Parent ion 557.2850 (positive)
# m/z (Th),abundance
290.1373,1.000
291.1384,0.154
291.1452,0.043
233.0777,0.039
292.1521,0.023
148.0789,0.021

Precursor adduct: [2M+Na]+. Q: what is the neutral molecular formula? C14H21NO4. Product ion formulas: 290.1373 C14H21NNaO4+. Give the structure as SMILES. CCOC(=O)C(C)(C)N(C)C(=O)c1cc(C)oc1C. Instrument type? Bruker timsTOF Pro 2. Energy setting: 20/40 eV combined. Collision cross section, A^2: 233.7.
